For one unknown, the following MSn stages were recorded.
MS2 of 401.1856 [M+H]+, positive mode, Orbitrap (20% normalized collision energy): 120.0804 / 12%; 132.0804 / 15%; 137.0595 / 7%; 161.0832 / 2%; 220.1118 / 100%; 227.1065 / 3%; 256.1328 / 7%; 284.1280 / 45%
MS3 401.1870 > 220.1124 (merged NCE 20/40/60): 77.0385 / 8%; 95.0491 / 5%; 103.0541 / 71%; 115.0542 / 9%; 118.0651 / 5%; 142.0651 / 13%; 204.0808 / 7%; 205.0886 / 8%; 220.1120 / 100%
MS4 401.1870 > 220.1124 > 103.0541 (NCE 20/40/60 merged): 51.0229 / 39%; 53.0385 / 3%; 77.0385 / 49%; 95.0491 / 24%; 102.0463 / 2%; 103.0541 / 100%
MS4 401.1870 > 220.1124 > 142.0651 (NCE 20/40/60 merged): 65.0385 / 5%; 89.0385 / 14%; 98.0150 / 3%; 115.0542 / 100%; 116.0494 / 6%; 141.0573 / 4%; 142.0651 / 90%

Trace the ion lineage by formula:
C25H25N2O3+ -(C9H11NO3)-> C16H14N+ -(C8H7N)-> C8H7+
C25H25N2O3+ -(C9H11NO3)-> C16H14N+ -(C6H6)-> C10H8N+
Give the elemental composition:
C25H24N2O3
Proposed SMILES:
COc1ccc(OCC(=O)NCC(c2ccccc2)c2c[nH]c3ccccc23)cc1
